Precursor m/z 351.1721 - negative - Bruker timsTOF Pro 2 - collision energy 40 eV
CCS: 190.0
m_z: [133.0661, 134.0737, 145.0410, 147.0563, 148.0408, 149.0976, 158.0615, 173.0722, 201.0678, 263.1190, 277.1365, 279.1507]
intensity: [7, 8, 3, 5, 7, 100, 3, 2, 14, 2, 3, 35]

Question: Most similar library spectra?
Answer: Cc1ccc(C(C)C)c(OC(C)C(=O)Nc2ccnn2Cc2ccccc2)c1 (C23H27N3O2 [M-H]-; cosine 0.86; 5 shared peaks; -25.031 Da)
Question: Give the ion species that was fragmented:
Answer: [M-H]-
Question: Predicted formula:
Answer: C21H24N2O3
Question: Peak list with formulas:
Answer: 279.1507 C18H19N2O-; 201.0678 C11H9N2O2-; 149.0976 C10H13O-; 148.0408 C8H6NO2-; 147.0563 C8H7N2O-; 145.0410 C8H5N2O-; 134.0737 C9H10O-; 133.0661 C9H9O-
Question: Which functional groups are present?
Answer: amide, lactam, benzene ring
Question: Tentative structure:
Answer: CC(Oc1cccc(C(C)(C)C)c1)C(=O)Nc1cccc2c1CNC2=O
Question: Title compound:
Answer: 2-(3-tert-butylphenoxy)-N-(1-oxo-2,3-dihydro-1H-isoindol-4-yl)propanamide
